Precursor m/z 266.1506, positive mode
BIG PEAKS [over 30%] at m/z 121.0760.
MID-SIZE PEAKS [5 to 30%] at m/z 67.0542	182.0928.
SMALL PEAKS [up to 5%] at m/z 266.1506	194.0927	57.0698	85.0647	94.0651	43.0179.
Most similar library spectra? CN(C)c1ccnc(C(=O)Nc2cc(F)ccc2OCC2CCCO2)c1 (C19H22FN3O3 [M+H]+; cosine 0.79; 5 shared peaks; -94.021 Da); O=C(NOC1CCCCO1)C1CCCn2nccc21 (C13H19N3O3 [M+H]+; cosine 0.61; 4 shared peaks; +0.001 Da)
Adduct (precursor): [M+H]+
Mass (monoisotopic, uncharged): 265.1426
Which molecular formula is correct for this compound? C13H19N3O3
Peak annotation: 194.0927 C9H12N3O2+, 182.0928 C8H12N3O2+, 121.0760 C7H9N2+, 67.0542 C5H7+, 57.0698 C4H9+
Annotation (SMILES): O=C(NOC1CCOCC1)C1CCCc2ccnn21
MS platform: Orbitrap ID-X
CE: NCE 30
